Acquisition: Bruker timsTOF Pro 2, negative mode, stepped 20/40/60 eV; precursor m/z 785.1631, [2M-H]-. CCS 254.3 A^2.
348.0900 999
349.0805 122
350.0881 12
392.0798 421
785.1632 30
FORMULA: C16H18F3NO5S
